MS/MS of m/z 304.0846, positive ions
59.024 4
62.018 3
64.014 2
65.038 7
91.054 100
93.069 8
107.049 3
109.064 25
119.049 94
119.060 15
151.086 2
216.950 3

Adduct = [M+H]+
Candidate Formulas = C15H14ClN3O2 (-0.4 ppm), C7H18ClN5O4S (+1.7 ppm), C10H17ClF3N3S (-3.5 ppm); 22 CHNOPSFCl formulas within 5 ppm
Formula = C15H14ClN3O2
Fragments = 119.049 C8H7O+, 93.069 C7H9+, 91.054 C7H7+
Smiles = Cc1ccccc1C(=O)NNC(=O)Nc1ccc(Cl)cc1
Instrument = Orbitrap ID-X
Collision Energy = 60% (normalized)
